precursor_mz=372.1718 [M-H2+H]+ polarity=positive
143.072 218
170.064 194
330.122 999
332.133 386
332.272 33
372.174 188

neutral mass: 373.1790
formula: C23H23N3O2
fragments: 330.122 C20H16N3O2+, 143.072 C10H9N+
neutral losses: C3H6 (propene) to 330.122
smiles: CCCN1C(=O)CCc2cc(NC(=O)c3ccc4nc(C)ccc4c3)ccc21
instrument: Bruker timsTOF Pro 2
collision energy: 40 eV
ccs: 203.9
